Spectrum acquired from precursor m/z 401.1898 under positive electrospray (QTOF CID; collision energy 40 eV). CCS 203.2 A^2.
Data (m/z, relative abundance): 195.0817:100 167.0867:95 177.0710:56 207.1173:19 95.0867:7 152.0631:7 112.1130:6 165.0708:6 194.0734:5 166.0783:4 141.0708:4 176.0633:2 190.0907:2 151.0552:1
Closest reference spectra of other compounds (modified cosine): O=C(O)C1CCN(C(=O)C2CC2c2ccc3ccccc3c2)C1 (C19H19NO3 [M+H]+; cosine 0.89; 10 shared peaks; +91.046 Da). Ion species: [M+H]+. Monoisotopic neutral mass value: 400.1821. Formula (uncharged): C22H28N2O3S. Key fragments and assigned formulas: 195.0817 C14H11O+; 194.0734 C14H10O+; 177.0710 C14H9+; 167.0867 C13H11+; 165.0708 C13H9+; 152.0631 C12H8+; 112.1130 C7H14N+; 95.0867 C7H11+. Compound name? N-[(2-methanesulfonamidocyclohexyl)methyl]-2-(naphthalen-2-yl)cyclopropane-1-carboxamide. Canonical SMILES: CS(=O)(=O)NC1CCCCC1CNC(=O)C1CC1c1ccc2ccccc2c1.
